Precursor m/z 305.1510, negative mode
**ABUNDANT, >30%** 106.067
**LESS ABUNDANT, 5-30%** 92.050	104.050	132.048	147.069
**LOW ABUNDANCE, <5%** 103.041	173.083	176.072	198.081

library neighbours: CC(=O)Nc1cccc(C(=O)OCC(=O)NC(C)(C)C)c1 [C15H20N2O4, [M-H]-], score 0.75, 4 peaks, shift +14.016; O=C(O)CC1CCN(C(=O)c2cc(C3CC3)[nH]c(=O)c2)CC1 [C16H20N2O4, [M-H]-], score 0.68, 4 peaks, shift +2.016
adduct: [M-H]-
formula: C16H22N2O4
fragments: 147.069 C9H9NO-, 106.067 C7H8N-, 104.050 C7H6N-
groups: carboxylic acid, amide, benzene ring
smiles: CCCCC(NC(=O)c1cc(NC(C)=O)ccc1C)C(=O)O
instrument: Bruker timsTOF Pro 2
collision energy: 60 eV
ccs: 183.4
